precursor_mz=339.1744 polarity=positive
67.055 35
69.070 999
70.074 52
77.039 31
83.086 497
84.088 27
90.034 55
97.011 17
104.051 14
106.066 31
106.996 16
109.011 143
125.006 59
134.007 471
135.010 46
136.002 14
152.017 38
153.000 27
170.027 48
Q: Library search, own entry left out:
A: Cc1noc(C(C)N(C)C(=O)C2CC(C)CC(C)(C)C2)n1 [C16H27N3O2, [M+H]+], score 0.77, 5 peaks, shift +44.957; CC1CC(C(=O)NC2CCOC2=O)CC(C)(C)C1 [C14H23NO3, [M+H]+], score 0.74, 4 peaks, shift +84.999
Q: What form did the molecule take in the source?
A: [M+H]+
Q: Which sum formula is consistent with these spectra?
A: C17H26N2O3S
Q: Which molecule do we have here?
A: (1R,3S)-1,2,2,3-tetramethyl-N-[(2-sulfamoylphenyl)methyl]cyclopentane-1-carboxamide
Q: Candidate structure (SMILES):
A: CC1CCC(C)(C(=O)NCc2ccccc2S(N)(=O)=O)C1(C)C
Q: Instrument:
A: Bruker timsTOF Pro 2
Q: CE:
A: 60 eV
Q: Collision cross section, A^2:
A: 176.8
